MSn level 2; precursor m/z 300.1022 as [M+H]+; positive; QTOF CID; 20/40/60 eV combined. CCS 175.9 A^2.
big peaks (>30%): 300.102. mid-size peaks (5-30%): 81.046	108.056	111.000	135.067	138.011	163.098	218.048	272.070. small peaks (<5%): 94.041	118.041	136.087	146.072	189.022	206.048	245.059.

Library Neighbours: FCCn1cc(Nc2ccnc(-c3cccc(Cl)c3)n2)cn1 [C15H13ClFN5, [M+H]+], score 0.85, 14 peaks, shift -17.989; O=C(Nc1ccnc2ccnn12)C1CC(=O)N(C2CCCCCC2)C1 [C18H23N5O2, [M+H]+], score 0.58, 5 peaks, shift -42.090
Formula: C15H14ClN5
Fragments: 272.070 C13H11ClN5+; 111.000 C6H4Cl+; 108.056 C5H6N3+; 94.041 C4H4N3+; 81.046 C4H5N2+
Smiles: CCn1cc(Nc2ccnc(-c3cccc(Cl)c3)n2)cn1
Name: 2-(3-chlorophenyl)-N-(1-ethyl-1H-pyrazol-4-yl)pyrimidin-4-amine
